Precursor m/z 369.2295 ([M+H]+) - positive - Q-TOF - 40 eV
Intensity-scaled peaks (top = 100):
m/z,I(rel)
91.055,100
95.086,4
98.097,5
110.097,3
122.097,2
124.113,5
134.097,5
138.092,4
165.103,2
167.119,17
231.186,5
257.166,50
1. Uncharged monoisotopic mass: 368.2212
2. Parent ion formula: C21H29N4O2+
3. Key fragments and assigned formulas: 257.166 C16H21N2O+, 167.119 C9H15N2O+, 91.055 C7H7+
4. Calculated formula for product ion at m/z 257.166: C16H21N2O+
5. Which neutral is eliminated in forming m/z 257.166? C5H8N2O
6. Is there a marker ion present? 91.055 = benzyl/tropylium
7. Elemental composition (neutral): C21H28N4O2
8. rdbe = 10
9. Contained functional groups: tertiary amine, urea, benzene ring, piperidine, pyrrolidine
10. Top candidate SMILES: Cc1noc(C)c1NC(=O)N1CCC2(CCCN(Cc3ccccc3)C2)C1
